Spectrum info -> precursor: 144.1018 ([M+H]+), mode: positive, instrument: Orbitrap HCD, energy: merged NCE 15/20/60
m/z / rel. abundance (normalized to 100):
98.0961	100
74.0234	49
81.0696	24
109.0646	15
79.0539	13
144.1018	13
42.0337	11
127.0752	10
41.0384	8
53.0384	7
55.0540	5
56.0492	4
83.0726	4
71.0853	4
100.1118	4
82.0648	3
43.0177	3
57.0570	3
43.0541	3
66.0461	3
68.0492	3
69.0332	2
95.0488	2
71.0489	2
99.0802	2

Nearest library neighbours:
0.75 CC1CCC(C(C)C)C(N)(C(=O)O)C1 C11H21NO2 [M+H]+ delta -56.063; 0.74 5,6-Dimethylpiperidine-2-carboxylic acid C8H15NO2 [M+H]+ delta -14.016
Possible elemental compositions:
C7H13NO2 (-0.7 ppm)
Formula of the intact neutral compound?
C7H13NO2
Identify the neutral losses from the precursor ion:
CH2O2 (formic acid (or H2O + CO)) to 98.0961
Name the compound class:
Organic acids and derivatives > Carboxylic acids and derivatives
Which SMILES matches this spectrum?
C1(C(C)C(N)C(=O)O)CC1
Name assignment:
C7H13NO2
Source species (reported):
Amanita castanopsidis
